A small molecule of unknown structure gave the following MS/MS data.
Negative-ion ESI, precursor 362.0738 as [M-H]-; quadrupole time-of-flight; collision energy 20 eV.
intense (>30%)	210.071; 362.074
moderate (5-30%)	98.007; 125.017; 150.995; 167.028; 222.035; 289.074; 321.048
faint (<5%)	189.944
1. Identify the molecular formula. C17H18ClN3O2S
2. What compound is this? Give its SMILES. Cc1nscc1C(=O)N1CCN(C(=O)Cc2cccc(Cl)c2)CC1
3. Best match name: 2-(3-chlorophenyl)-1-[4-(3-methyl-1,2-thiazole-4-carbonyl)piperazin-1-yl]ethan-1-one
